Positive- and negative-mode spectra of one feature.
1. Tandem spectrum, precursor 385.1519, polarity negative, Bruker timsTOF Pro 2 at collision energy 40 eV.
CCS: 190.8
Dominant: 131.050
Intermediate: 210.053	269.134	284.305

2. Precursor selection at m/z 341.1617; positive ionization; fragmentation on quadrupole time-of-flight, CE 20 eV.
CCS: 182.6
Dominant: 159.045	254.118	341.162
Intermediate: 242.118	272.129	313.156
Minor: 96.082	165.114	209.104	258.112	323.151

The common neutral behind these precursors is 340.1537 from 385.1519 as [M+HCOO]-, 340.1544 from 341.1617 as [M+H]+.
1. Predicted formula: C18H20N4O3
2. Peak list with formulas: from the [M+HCOO]- precursor, 131.050 C9H7O-
3. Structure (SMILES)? Cc1ccc2oc(C(=O)N3CCCC(O)(Cn4ccnn4)C3)cc2c1
4. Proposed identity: 1-(5-methyl-1-benzofuran-2-carbonyl)-3-[(1H-1,2,3-triazol-1-yl)methyl]piperidin-3-ol
